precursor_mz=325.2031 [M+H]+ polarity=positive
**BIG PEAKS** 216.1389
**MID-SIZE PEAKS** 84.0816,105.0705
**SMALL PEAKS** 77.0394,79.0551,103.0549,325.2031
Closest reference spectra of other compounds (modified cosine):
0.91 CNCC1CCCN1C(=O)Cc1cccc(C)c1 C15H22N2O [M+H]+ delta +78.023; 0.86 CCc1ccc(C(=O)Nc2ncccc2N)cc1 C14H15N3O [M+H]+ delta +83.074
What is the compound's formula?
C19H24N4O
Assign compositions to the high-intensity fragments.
216.1389 C14H18NO+; 105.0705 C8H9+; 84.0816 C5H10N+
Identified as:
1-[(2S)-2-[(4-cyclopropyl-1H-1,2,3-triazol-1-yl)methyl]pyrrolidin-1-yl]-2-(2-methylphenyl)ethan-1-one
Give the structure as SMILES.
Cc1ccccc1CC(=O)N1CCCC1Cn1cc(C2CC2)nn1
Instrument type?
Bruker timsTOF Pro 2
Collision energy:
stepped 20/40/60 eV
CCS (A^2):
169.8
